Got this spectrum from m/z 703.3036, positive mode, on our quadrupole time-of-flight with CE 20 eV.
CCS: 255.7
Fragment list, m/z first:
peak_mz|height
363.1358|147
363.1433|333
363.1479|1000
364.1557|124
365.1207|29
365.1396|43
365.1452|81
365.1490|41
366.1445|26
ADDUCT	[2M+Na]+
NEUTRAL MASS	340.1569
FORMULA	C15H24N4O3S
